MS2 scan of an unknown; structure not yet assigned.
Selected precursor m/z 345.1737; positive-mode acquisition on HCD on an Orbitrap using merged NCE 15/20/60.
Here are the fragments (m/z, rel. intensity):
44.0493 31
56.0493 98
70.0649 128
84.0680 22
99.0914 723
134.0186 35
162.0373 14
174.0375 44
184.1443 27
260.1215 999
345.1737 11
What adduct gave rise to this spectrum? [M+H]+
What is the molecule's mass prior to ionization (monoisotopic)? 344.1671
Parent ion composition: C18H25N4OS+
What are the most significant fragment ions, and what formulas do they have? 260.1215 C14H18N3S+, 99.0914 C5H11N2+, 70.0649 C4H8N+
Annotate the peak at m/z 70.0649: C4H8N+
The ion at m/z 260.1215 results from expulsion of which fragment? C4H7NO
Suggest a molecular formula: C18H24N4OS
Number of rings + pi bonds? 9
Predicted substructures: tertiary amine; urea; benzene ring; piperazine; thiazole
Give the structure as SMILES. CC(C)NC(=O)N1CCN(Cc2nc(-c3ccccc3)cs2)CC1
